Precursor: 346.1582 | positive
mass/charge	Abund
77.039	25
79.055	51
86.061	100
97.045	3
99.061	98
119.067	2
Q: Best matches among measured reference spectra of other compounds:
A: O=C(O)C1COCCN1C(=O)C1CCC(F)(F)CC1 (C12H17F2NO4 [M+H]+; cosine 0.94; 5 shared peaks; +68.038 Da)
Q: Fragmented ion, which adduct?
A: [M+H]+
Q: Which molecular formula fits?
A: C15H21F2N3O4
Q: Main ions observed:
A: 99.061 C6H8F+; 97.045 C6H6F+; 86.061 C4H8NO+; 79.055 C6H7+; 77.039 C6H5+
Q: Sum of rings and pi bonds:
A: 6
Q: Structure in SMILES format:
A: COCc1nc(C2COCCN2C(=O)C2CCCC(F)(F)C2)no1
Q: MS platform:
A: Bruker timsTOF Pro 2
Q: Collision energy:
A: 60 eV
Q: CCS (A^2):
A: 176.2
